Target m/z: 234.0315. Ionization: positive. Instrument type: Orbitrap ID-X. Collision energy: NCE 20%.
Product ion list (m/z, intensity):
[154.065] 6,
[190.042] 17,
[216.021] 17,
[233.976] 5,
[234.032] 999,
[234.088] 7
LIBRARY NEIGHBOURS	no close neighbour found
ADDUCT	[M+H]+
CANDIDATE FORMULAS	C12H8ClNO2 (-0.6 ppm), C7H5F2N3O4 (-2.5 ppm), C8H9FNO4P (-4.7 ppm); 11 CHNOPSFCl formulas within 5 ppm
FORMULA	C12H8ClNO2
RDBE	9
SMILES	O=C(O)c1cc(-c2ccccn2)ccc1Cl
